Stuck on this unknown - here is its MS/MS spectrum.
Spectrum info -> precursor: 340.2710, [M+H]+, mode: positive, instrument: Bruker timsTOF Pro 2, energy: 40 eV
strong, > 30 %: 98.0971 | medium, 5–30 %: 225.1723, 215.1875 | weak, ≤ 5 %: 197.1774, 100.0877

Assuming [M+H]+, subtracting the adduct gives 340.2710 - 1.0073 = 339.2637 Da for the neutral.
With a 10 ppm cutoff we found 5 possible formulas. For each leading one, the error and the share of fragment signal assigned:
C17H33N5O2 +0.9 ppm, 100%
C15H32F3N5 +8.1 ppm, 92%
C12H31F2N9 -9.8 ppm, 93%
Fragments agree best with C17H33N5O2, which has 4 rings plus double bonds and a +0.9 ppm error.
Major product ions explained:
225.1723 C11H21N4O+, loss of C6H13NO
215.1875 C10H23N4O+, loss of C7H11NO
100.0877 C4H10N3+, loss of C13H24N2O2
98.0971 C6H12N+, loss of C11H22N4O2
The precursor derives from N-{1-amino-3-[(2-methylpiperidin-2-yl)formamido]propan-2-yl}-2-methylpiperidine-2-carboxamide (C17H33N5O2), SMILES CC1(C(=O)NCC(CN)NC(=O)C2(C)CCCCN2)CCCCN1.
